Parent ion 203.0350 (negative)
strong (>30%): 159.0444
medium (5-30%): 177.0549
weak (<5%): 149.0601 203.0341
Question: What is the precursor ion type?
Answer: [M-H]-
Question: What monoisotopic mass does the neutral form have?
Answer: 204.0423
Question: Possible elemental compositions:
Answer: C11H8O4 (+0.1 ppm), C6H9ClN4O2 (+4.3 ppm), C6H11F3O2S (-4.5 ppm); 4 CHNOPSFCl formulas within 5 ppm
Question: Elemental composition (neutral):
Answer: C11H8O4
Question: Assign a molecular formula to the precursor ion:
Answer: C11H7O4-
Question: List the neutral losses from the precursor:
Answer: CO2 (carbon dioxide) to 159.0444
Question: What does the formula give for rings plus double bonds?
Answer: 8
Question: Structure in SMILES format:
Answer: c1ccc2c(=O)c(C)c(C(=O)O)oc2c1
Question: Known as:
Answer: 3-methyl-4-oxo-4H-chromene-2-carboxylic acid
Question: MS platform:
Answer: Orbitrap ID-X
Question: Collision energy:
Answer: 20% (normalized)
